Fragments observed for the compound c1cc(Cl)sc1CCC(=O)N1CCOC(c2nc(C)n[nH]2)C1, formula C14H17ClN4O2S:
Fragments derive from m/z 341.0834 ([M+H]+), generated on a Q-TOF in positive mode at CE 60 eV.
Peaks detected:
| m/z | rel. int. |
|---|---|
| 72.045 | 7 |
| 78.941 | 3 |
| 84.056 | 5 |
| 86.060 | 5 |
| 87.000 | 5 |
| 94.996 | 3 |
| 97.064 | 5 |
| 98.072 | 27 |
| 109.012 | 6 |
| 110.072 | 5 |
| 124.075 | 6 |
| 125.083 | 3 |
| 126.067 | 17 |
| 130.973 | 100 |
| 137.005 | 3 |
CCS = 165.9
